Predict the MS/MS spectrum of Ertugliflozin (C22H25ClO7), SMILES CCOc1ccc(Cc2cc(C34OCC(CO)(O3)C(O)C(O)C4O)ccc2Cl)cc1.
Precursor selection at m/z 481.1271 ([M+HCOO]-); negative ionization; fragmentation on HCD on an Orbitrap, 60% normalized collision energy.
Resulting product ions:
s (above 30% of base peak): 44.998
m (5-30%): 181.065 / 303.078
w (below 5%): 55.018 / 208.052 / 236.047 / 245.072
